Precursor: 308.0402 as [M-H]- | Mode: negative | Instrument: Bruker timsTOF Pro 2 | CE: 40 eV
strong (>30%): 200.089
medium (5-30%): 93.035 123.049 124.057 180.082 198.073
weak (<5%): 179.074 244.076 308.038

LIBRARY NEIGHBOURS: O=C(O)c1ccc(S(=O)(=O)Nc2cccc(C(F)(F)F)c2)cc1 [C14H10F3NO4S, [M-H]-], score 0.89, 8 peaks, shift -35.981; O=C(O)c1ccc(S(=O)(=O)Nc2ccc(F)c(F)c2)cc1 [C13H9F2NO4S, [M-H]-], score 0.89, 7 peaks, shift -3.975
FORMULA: C14H12FNO4S
PRECURSOR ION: C14H11FNO4S-
FRAGMENTS: 124.057 C7H7FN-
SMILES: Cc1ccc(NS(=O)(=O)c2ccc(C(=O)O)cc2)cc1F
